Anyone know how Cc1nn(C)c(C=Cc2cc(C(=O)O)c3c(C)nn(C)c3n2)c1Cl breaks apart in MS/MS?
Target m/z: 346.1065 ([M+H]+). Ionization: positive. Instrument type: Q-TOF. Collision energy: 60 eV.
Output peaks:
146.073:42 155.063:80 168.075:52 182.075:96 183.078:67 184.087:59 196.087:73 208.083:64 209.086:90 216.078:52 222.104:67 223.099:100 228.077:47 237.114:46 242.093:50 250.109:76 264.125:76 269.105:72 294.100:54
CCS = 188.3
